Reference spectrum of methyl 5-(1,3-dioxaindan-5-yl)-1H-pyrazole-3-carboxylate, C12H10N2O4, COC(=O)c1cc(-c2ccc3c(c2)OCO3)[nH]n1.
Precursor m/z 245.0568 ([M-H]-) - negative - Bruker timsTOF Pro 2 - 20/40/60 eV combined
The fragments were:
strong (>30%): 245.0573 217.0620 118.0292 216.0538
medium (5-30%): 129.0333 187.0507
